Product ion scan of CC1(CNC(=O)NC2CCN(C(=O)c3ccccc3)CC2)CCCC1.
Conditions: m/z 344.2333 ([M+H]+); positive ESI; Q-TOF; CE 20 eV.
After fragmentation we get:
MAJOR [over 30%]: 205.1342 [C12H17N2O+] | MODERATE [5 to 30%]: 105.0345 [C7H5O+] 114.1283 [C7H16N+] 188.1080 [C12H14NO+] 231.1136 [C13H15N2O2+] 344.2342 [C20H30N3O2+] | MINOR [up to 5%]: 97.1018 [C7H13+]
Ion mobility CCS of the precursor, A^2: 189.3
